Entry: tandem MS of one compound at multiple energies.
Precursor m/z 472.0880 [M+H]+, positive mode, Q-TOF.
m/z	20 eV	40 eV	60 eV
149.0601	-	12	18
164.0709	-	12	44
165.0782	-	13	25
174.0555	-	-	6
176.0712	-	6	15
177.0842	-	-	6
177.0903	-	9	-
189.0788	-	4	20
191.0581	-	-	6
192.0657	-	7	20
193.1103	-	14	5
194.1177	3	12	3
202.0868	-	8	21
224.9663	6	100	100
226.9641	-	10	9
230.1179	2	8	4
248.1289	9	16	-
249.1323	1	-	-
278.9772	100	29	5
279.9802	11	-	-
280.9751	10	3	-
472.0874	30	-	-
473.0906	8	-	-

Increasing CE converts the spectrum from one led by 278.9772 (C11H8BrN2O2+) to one led by 224.9663 (C8H6BrN2O+).
- Assign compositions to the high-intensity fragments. 278.9772 C11H8BrN2O2+; 248.1289 C14H18NO3+; 224.9663 C8H6BrN2O+; 202.0868 C12H12NO2+; 194.1177 C11H16NO2+; 193.1103 C11H15NO2+; 192.0657 C10H10NO3+; 189.0788 C11H11NO2+
- Which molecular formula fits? C22H22BrN3O4
- Tentative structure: CCOc1cc2c(cc1NC(=O)CCn1cnc3ccc(Br)cc3c1=O)OC(C)C2
